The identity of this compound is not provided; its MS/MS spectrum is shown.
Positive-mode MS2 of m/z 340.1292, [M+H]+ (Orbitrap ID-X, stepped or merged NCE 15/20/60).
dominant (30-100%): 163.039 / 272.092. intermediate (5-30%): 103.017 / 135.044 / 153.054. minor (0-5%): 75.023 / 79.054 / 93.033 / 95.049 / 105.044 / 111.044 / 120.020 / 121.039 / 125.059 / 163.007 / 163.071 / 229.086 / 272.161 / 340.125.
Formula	C18H17N3O4
Smiles	COC(=O)c1ccc(C(=O)NCC(c2ccco2)n2cccn2)cc1
